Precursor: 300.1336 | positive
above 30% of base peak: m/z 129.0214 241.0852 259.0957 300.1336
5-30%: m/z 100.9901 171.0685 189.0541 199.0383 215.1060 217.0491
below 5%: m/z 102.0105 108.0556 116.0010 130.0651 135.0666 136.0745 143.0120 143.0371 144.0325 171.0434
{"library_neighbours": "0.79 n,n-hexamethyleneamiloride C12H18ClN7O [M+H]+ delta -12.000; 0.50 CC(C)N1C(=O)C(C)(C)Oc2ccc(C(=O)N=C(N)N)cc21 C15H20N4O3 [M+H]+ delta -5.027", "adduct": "[M+H]+", "neutral_mass": "299.1261", "formula": "C11H18ClN7O", "precursor_ion": "C11H19ClN7O+", "fragments": "241.0852 C10H14ClN4O+; 215.1060 C9H16ClN4+; 199.0383 C7H8ClN4O+; 171.0434 C6H8ClN4+; 136.0745 C6H8N4+; 135.0666 C6H7N4+", "groups": "guanidine, aryl chloride", "smiles": "CCN(c1nc(N)c(C(=O)N=C(N)N)nc1Cl)C(C)C", "name": "EIPA", "instrument": "Orbitrap ID-X", "collision_energy": "stepped or merged NCE 20/30/60"}
